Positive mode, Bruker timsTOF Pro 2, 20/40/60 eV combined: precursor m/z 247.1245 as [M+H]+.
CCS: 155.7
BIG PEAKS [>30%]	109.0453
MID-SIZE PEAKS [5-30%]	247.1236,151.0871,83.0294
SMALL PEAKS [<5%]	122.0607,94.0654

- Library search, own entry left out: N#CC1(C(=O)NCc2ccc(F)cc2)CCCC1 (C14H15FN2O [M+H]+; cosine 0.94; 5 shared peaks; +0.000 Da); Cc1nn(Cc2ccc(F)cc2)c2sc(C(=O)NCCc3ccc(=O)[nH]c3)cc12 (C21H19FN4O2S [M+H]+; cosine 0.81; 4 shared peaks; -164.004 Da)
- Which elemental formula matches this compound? C14H15FN2O
- What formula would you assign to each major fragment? 151.0871 C8H11N2O+, 122.0607 C7H8NO+, 109.0453 C7H6F+, 94.0654 C6H8N+
- Which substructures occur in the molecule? amide, nitrile, benzene ring, aryl fluoride
- Structure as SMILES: N#CC1(C(=O)NCc2ccccc2F)CCCC1
